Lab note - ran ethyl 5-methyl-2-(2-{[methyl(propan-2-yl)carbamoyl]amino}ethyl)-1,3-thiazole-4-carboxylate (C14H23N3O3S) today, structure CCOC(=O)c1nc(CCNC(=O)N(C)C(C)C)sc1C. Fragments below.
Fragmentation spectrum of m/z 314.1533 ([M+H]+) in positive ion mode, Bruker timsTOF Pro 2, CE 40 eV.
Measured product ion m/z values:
mz,intensity
98.990,6
152.017,23
195.023,100
213.034,8
Collision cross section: 173.8
